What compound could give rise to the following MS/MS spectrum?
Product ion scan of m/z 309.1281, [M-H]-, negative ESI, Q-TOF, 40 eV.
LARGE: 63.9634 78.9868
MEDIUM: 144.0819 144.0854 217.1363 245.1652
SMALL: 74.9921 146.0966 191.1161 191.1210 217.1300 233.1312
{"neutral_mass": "310.1351", "precursor_ion": "C15H21N2O3S-", "fragments": "144.0819 C10H10N-; 78.9868 CH3O2S-; 63.9634 O2S-", "formula": "C15H22N2O3S", "rdbe": "6", "groups": "amide; aniline nitrogen; benzene ring", "smiles": "CCc1cccc(C)c1NCC(=O)NC1CCS(=O)(=O)C1"}
